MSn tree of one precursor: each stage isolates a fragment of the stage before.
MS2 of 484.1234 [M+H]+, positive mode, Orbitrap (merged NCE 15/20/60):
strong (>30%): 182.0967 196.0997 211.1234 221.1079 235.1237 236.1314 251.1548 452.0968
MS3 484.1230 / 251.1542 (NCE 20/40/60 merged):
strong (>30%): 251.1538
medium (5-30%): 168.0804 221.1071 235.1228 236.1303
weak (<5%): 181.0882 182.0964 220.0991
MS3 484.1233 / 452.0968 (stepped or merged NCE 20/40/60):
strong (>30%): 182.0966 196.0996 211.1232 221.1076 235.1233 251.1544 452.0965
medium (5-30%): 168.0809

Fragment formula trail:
C24H27BrN3O3+, minus C7H8BrNO3 gives C17H19N2+
C24H27BrN3O3+, minus CH4O gives C23H23BrN3O2+
Molecular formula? C24H26BrN3O3. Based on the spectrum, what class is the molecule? Organoheterocyclic compounds > Quinolines and derivatives > Indoloquinolines. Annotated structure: COC12CC(COC(=O)c3cncc(Br)c3)CN(C)C1Cc1cn(C)c3cccc2c13. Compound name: nicergoline.
